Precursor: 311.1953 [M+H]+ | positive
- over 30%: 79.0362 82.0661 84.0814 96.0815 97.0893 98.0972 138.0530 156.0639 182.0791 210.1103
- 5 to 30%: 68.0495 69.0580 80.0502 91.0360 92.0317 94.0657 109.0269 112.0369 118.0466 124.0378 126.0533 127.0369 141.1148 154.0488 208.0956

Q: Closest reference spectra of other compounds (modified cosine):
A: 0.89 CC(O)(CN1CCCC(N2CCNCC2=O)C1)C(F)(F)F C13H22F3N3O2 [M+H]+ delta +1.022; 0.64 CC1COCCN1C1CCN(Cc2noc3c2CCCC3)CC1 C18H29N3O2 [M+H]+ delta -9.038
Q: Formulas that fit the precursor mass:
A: C9H23FN8O3 (+1.0 ppm), C14H25F3N2O2 (+3.9 ppm), C9H26N8O2S (-6.2 ppm); 21 CHNOPSFCl formulas within 10 ppm
Q: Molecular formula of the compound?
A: C14H25F3N2O2
Q: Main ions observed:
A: 210.1103 C9H15F3NO+; 182.0791 C7H11F3NO+; 156.0639 C5H9F3NO+; 138.0530 C5H7F3N+; 82.0661 C5H8N+
Q: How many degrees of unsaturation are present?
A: 2
Q: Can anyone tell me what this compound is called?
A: 1,1,1-trifluoro-2-methyl-3-[4-(3-methylmorpholin-4-yl)piperidin-1-yl]propan-2-ol
Q: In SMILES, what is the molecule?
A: CC1COCCN1C1CCN(CC(C)(O)C(F)(F)F)CC1
Q: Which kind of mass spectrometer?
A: Bruker timsTOF Pro 2
Q: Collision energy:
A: 60 eV
